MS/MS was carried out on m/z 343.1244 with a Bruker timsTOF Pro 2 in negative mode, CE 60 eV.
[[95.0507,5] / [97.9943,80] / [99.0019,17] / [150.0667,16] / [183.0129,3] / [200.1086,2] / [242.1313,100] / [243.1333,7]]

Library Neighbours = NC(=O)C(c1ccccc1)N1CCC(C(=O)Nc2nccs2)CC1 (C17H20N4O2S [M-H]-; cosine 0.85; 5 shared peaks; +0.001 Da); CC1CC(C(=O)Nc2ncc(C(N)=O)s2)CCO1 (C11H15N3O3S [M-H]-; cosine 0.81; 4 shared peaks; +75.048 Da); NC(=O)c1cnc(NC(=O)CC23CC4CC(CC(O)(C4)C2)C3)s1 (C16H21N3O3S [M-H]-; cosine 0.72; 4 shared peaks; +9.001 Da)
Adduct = [M-H]-
Formula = C17H20N4O2S
Fragments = 242.1313 C14H16N3O-; 99.0019 C3H3N2S-; 97.9943 C3H2N2S-; 95.0507 C6H7O-
Smiles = NC(=O)C(c1ccccc1)N1CCCC(C(=O)Nc2nccs2)C1
